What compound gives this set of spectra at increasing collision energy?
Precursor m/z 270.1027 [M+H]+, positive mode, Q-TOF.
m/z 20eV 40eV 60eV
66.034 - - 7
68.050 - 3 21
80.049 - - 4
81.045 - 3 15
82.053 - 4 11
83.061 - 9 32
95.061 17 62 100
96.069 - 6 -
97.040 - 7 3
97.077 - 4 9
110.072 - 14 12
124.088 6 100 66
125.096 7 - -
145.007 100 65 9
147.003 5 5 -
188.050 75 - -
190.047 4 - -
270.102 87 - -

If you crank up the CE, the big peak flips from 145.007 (C4H5N2O2S+) to 95.061 (C5H7N2+).
Q: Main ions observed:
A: 188.050 C6H10N3O2S+, 145.007 C4H5N2O2S+, 124.088 C6H10N3+, 110.072 C5H8N3+, 95.061 C5H7N2+, 83.061 C4H7N2+, 82.053 C4H6N2+, 81.045 C4H5N2+
Q: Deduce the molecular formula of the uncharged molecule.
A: C10H15N5O2S
Q: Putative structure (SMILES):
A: Cc1[nH]ncc1S(=O)(=O)N(C)Cc1cnn(C)c1
